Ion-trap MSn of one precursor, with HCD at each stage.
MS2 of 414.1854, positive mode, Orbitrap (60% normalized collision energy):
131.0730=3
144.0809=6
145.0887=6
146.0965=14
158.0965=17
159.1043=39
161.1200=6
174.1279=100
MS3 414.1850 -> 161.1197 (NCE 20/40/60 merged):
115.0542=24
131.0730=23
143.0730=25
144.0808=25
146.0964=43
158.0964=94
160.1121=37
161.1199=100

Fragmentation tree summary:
C22H28N3O3S+ -(C11H13N2O3S)-> C11H15N+
Adduct: [M+H]+
Formula: C22H27N3O3S
Smiles: Cc1cc(C)c2c(c1)N(CC(=O)N1c3ccc(S(N)(=O)=O)cc3CC1C)CCC2
